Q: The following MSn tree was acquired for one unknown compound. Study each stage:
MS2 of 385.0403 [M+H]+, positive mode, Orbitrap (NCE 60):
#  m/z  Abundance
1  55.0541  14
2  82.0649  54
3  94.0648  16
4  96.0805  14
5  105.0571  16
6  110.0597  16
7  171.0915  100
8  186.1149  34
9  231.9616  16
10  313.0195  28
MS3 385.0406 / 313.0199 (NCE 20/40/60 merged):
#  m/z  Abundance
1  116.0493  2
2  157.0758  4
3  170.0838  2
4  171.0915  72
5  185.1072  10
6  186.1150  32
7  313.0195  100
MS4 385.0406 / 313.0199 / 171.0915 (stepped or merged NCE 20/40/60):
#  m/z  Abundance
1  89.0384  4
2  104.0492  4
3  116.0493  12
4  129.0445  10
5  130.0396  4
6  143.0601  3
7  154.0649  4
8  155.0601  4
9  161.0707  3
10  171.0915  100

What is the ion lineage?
C15H18IN2O2+, minus C3H4O2 gives C12H14IN2+, minus CH3I gives C11H11N2+
FORMULA	C15H17IN2O2
SMILES	O=C1C(N2CCOCC2)=CCCN1c1ccc(I)cc1
